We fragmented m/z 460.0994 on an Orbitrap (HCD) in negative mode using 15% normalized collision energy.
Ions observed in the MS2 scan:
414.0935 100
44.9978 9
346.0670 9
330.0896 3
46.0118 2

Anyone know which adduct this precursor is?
[M+HCOO]-
Exact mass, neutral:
415.1009
Formula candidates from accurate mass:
C22H22ClNO3S (+0.7 ppm), C17H25ClF3NOS2 (-1.5 ppm), C16H17F3N5O3P (-2.2 ppm), C13H23Cl2N5O6 (-3.2 ppm); 106 CHNOPSFCl formulas within 5 ppm
Which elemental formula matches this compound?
C22H22ClNO3S
Structural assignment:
O=C(NCC(O)(c1ccsc1)c1ccco1)C1(c2ccc(Cl)cc2)CCCC1
